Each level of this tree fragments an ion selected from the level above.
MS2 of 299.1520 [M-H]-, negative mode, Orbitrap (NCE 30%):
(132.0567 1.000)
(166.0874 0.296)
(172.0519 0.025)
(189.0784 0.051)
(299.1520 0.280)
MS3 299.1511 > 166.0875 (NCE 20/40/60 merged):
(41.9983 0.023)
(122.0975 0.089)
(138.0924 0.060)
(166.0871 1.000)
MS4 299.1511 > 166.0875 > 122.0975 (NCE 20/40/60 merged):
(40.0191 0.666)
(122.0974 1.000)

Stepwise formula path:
C16H19N4O2- -(C7H7N3)-> C9H12NO2- -(CO2)-> C8H12N-
- What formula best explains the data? C16H20N4O2
- Structure, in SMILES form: O=C(CNC(=O)C1CCCCC1)Nc1nc2ccccc2[nH]1
